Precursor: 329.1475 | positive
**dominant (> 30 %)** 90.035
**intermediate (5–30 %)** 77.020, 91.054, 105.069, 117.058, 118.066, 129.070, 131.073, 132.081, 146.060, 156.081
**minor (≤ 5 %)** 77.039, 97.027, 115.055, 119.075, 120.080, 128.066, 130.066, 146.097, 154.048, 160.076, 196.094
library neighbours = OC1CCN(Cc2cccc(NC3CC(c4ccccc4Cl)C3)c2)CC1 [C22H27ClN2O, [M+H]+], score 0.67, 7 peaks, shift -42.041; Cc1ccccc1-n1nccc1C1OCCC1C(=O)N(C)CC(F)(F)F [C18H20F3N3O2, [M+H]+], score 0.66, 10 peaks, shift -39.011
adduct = [M+H]+
formula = C16H19F3N2O2
fragments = 146.060 C9H8NO+; 132.081 C9H10N+; 118.066 C5H9FNO+
diagnostic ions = 91.054 = benzyl/tropylium
groups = amide; lactam; benzene ring; trifluoromethyl
smiles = C1(=O)Cc2cc(CCCC(=O)N(C)CCC(F)(F)F)ccc2N1
instrument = Bruker timsTOF Pro 2
collision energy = 60 eV
ccs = 171.7
